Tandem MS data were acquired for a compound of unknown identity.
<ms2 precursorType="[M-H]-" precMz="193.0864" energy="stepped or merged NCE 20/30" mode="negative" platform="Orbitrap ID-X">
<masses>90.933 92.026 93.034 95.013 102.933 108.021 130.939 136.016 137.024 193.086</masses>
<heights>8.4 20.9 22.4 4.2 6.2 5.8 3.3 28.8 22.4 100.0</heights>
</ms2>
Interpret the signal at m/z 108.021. C6H4O2-. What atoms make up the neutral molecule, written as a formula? C11H14O3. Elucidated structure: c1cc(O)ccc1C(=O)OCCCC. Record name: Butyl 4-hydroxybenzoate.
